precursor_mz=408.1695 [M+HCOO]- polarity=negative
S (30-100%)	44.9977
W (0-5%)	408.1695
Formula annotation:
C19H26ClN3O2
What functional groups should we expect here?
alcohol, urea, benzene ring, indole, aryl chloride
Output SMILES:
Cn1cc(CCNC(=O)NC2CCC(CO)CC2)c2ccc(Cl)cc21
Which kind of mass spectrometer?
Orbitrap ID-X
Energy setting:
15% (normalized)
